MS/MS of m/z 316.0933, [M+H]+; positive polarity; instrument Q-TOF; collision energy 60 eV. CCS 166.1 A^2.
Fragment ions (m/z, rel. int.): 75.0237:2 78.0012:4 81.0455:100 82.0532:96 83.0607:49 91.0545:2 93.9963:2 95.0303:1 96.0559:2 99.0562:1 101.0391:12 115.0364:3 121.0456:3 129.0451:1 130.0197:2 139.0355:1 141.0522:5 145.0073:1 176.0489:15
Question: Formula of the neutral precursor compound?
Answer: C13H15F2N3O2S
Question: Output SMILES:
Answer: N(C)(C(C)c1ccc(F)c(F)c1)S(=O)(=O)c1cn(C)cn1
